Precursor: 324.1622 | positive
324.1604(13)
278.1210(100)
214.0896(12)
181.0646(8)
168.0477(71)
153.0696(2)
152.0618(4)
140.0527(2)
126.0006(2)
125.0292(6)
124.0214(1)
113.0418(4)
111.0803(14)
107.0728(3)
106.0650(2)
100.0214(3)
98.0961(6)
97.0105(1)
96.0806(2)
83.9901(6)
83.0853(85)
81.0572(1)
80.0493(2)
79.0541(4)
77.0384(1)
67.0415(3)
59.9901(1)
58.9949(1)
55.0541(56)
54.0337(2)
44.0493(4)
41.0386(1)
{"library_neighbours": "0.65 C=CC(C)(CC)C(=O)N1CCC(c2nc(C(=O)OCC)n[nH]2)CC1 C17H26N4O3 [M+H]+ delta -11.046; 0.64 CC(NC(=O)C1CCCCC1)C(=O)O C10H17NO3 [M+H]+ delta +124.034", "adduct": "[M+H]+", "candidate_formulas": "C12H26ClN5OS (+0.8 ppm), C17H25NO3S (-1.8 ppm), C10H22FN7O2S (+2.9 ppm), C10H25N7OS2 (-4.0 ppm), C17H23ClFN3 (-4.7 ppm); 12 CHNOPSFCl formulas within 5 ppm", "formula": "C17H25NO3S", "precursor_ion": "C17H26NO3S+", "fragments": "278.1210 C15H20NO2S+; 214.0896 C10H16NO2S+; 168.0477 C8H10NOS+; 125.0292 C6H7NS+; 111.0803 C7H11O+; 98.0961 C6H12N+; 83.0853 C6H11+; 55.0541 C4H7+", "groups": "ester; amide; thiophene", "smiles": "CCOC(=O)c1cc(C(C)C)sc1NC(=O)C1CCCCC1", "instrument": "Orbitrap ID-X, MSn scans merged into one pseudo-MS2", "collision_energy": "NCE 15/20/30/40/45/60 merged"}
